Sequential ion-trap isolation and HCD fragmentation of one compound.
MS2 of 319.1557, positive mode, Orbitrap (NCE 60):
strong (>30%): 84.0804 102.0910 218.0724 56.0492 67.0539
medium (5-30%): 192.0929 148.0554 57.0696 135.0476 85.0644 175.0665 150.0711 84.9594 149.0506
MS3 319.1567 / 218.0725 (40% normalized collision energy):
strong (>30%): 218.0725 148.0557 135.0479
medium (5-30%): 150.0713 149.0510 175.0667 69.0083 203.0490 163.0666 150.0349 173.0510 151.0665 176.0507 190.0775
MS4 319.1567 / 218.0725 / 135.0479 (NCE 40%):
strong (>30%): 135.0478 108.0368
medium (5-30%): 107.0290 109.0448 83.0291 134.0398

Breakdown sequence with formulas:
C16H20FN4O2+, minus C5H11NO gives C11H9FN3O+
Question: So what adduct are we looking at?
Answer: [M+H]+
Question: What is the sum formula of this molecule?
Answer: C16H19FN4O2
Question: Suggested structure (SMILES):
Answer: Cn1nc(NC(=O)N2CCCC2CO)cc1-c1ccc(F)cc1
Question: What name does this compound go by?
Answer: N-[5-(4-fluorophenyl)-1-methyl-1H-pyrazol-3-yl]-2-(hydroxymethyl)pyrrolidine-1-carboxamide
